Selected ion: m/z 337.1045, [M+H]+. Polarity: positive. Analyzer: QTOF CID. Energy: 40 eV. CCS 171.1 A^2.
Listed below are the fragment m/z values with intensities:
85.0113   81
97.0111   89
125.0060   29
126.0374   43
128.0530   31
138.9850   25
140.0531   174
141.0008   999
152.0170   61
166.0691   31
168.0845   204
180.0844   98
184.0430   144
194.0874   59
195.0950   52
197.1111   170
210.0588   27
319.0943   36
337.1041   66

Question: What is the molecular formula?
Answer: C16H20N2O2S2
Question: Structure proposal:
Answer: Cc1nc(C2CCCN(Cc3ccsc3C(=O)O)C2)sc1C
